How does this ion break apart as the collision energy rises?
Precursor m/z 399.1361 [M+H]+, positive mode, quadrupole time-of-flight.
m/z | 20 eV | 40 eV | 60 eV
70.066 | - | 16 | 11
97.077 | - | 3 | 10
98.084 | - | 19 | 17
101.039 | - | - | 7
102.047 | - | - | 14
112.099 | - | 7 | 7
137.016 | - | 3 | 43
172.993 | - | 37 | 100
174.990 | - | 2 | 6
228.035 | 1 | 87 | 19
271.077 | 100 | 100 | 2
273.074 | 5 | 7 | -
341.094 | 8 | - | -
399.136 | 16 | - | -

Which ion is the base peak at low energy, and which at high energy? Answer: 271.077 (C13H17Cl2N2+) and 172.993 (C8H7Cl2+), respectively.
1. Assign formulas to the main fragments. 271.077 C13H17Cl2N2+; 228.035 C11H12Cl2N+; 172.993 C8H7Cl2+; 137.016 C8H6Cl+; 102.047 C8H6+; 98.084 C5H10N2+; 97.077 C5H9N2+; 70.066 C4H8N+
2. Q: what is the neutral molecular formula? C18H24Cl2N4O2
3. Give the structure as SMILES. COC(C)c1noc(CN2CCN(CCc3ccc(Cl)c(Cl)c3)CC2)n1
